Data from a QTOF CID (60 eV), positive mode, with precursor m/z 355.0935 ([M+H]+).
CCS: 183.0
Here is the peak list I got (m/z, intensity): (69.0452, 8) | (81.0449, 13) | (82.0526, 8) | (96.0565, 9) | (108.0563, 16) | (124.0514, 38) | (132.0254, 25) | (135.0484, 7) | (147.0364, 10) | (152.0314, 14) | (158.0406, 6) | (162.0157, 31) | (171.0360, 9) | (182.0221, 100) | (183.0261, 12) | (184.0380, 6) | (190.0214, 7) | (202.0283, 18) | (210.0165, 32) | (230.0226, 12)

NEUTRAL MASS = 354.0852
PRECURSOR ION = C14H11F4N6O+
FRAGMENTS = 190.0214 C9H2F2N3+; 124.0514 C5H6N3O+; 82.0526 C4H6N2+; 81.0449 C4H5N2+; 69.0452 C3H5N2+
FORMULA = C14H10F4N6O
RDBE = 11
GROUPS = amide, benzene ring, pyrazole, trifluoromethyl, aryl fluoride
SMILES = Cn1cc(NC(=O)c2nnn(-c3ccc(F)cc3)c2C(F)(F)F)cn1
